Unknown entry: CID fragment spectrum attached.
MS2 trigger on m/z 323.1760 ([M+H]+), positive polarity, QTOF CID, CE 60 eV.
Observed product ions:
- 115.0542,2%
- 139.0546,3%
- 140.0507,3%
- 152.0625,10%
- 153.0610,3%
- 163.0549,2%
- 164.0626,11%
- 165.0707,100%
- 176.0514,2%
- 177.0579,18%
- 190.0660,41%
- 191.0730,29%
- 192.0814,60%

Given [M+H]+, one obtains M = 323.1760 - 1.0073 = 322.1687 Da.
Within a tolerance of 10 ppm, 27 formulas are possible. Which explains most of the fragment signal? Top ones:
C11H24FN6O2P +1.5 ppm, 72%
C20H22N2O2 +1.8 ppm, 87%
C12H23F5N2O2 +2.3 ppm, 53%
C12H26N4O4S +3.9 ppm, 27%
C13H19FN8O +6.6 ppm, 63%
The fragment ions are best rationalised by C20H22N2O2 (delta +1.8 ppm, RDBE 11).
Fragment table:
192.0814 C14H10N+, loss of C6H13NO2
191.0730 C14H9N+, loss of C6H14NO2
190.0660 C14H8N+, loss of C6H15NO2
177.0579 C13H7N+, loss of C7H16NO2
165.0707 C13H9+, loss of C7H14N2O2
164.0626 C13H8+, loss of C7H15N2O2
152.0625 C12H8+, loss of C8H15N2O2
Possible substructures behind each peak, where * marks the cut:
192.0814 *Cc1ccc(-c2ccccc2C#N)cc1
191.0730 *Cc1ccc(-c2ccccc2C#N)cc1
190.0660 *Cc1ccc(-c2ccccc2C#N)cc1
177.0579 *c1ccc(-c2ccccc2C#N)cc1
Answer: C20H22N2O2, COC1CC(CO)N(Cc2ccc(-c3ccccc3C#N)cc2)C1
Note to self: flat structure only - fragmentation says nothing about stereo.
